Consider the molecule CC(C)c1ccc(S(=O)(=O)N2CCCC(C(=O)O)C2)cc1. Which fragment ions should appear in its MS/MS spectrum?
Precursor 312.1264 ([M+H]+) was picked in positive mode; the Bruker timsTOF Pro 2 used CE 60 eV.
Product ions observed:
77.040 9 C6H5+
91.055 100 C7H7+
103.055 11 C8H7+
104.063 9 C8H8+
115.055 7
117.071 13 C9H9+
119.086 12 C9H11+
